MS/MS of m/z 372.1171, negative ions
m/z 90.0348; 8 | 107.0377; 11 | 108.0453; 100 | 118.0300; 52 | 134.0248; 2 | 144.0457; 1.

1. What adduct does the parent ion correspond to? [M-H]-
2. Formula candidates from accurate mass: C12H17F2N9OS (-0.3 ppm), C13H23Cl2F2N5O (-1.1 ppm), C19H17F2N3O3 (+1.6 ppm), C13H19N5O8 (+2.7 ppm), C11H21F6N3O2S (-4.0 ppm); 102 CHNOPSFCl formulas within 10 ppm
3. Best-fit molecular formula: C19H17F2N3O3
4. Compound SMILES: O=C(CCCc1nc(-c2ccccc2)no1)Nc1ccccc1OC(F)F
5. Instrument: Bruker timsTOF Pro 2
6. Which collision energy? 60 eV
7. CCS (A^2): 193.1
